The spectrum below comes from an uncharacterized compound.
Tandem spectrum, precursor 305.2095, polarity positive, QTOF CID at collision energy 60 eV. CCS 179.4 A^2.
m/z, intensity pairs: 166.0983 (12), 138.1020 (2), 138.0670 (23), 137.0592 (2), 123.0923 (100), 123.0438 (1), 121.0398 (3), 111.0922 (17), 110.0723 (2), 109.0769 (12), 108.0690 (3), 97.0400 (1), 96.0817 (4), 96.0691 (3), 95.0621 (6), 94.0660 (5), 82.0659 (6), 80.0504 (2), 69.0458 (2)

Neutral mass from [M+H]+: 305.2095 - 1.0073 = 304.2022 Da.
With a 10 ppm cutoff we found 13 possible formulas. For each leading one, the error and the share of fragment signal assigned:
C12H25FN6O2 -0.3 ppm, 81%
C13H29N4O2P -1.9 ppm, 80%
C15H24N6O +3.5 ppm, 99%
C12H28N6OS -7.6 ppm, 79%
C10H24F4N6 +7.8 ppm, 21%
Highest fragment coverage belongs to C15H24N6O, which deviates by +3.5 ppm and has RDBE 7.
Interpretation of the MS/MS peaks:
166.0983 C8H12N3O+, loss of C7H13N3
138.0670 C6H8N3O+, loss of C9H17N3
123.0923 C7H11N2+, loss of C8H14N4O
111.0922 C6H11N2+, loss of C9H14N4O
109.0769 C6H9N2+, loss of C9H16N4O
95.0621 C5H7N2+, loss of C10H18N4O
94.0660 C6H8N+, loss of C9H17N5O
Final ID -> c1(CNC(=O)Nc2c(C)nn(CC)c2C)c(C)nn(C)c1C | C15H24N6O
